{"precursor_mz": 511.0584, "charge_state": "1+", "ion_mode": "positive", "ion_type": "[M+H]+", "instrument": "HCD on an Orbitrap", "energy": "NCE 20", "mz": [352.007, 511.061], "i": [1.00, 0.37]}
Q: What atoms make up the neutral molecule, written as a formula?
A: C18H19IN6O4
Q: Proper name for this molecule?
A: Ib-meca
Q: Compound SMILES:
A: C(=O)(NC)C1OC(n2cnc3c(NCc4cccc(I)c4)ncnc32)C(O)C1O
